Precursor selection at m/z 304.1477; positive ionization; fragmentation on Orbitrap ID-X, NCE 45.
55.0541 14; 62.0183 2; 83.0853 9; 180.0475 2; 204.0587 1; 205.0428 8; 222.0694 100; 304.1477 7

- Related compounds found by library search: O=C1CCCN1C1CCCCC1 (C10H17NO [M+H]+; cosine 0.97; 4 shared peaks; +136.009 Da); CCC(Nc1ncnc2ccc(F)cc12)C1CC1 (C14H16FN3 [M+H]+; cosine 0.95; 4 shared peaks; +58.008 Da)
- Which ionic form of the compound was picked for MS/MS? [M+H]+
- Neutral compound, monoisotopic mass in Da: 303.1405
- Formulas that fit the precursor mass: C16H21N3OS (-0.4 ppm), C10H20F3N3O4 (-0.6 ppm), C12H24ClF2NO3 (-2.8 ppm), C9H18FN9S (+4.7 ppm), C11H16F3N7 (-5.0 ppm); 14 CHNOPSFCl formulas within 5 ppm
- Composition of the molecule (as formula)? C16H21N3OS
- MS2 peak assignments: 222.0694 C10H12N3OS+; 205.0428 C10H9N2OS+; 83.0853 C6H11+; 55.0541 C4H7+
- Substructures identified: thiophene; pyrimidine
- Translate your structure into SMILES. O=c1[nH]c(NC2CCCCC2)nc2sc3c(c12)CCCC3
- Known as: 2-(cyclohexylamino)-5,6,7,8-tetrahydro[1]benzothieno[2,3-d]pyrimidin-4(3H)-one
